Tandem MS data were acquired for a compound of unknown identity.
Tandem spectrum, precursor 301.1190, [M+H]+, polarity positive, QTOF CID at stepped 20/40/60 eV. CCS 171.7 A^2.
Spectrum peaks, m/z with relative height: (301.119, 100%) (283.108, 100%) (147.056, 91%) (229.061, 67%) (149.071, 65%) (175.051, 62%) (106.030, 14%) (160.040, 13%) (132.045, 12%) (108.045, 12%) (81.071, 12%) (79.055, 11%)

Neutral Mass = 300.1110
Formula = C16H16N2O4
Groups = carboxylic acid, amide, benzene ring
Smiles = Cc1nc2cc(NC(=O)C3CC=CCC3C(=O)O)ccc2o1
Name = 6-[(2-methyl-1,3-benzoxazol-5-yl)carbamoyl]cyclohex-3-ene-1-carboxylic acid
